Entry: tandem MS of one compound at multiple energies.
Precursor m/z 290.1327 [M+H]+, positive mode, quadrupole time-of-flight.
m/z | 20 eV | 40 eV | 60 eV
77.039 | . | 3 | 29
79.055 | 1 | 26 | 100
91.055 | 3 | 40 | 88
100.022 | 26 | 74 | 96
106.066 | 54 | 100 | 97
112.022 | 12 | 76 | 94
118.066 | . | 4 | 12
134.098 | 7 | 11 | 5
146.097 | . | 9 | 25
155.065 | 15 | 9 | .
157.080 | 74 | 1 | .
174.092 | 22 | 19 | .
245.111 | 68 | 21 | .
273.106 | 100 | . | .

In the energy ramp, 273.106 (C15H17N2OS+) starts as the base peak and 79.055 (C6H7+) ends as it.
formula: C15H19N3OS
smiles: CCN(CCc1nccs1)C(=O)C(N)c1ccccc1
